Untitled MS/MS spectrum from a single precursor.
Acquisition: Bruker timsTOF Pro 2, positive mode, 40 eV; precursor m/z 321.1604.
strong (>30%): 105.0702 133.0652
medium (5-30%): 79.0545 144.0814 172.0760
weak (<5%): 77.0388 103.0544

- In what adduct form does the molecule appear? [M+H]+
- Give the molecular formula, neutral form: C20H20N2O2
- Anyone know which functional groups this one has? amide, benzene ring, pyridine
- Best-matching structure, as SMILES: Cc1cccc(C(=O)NCc2cc3ccccc3n(C)c2=O)c1C
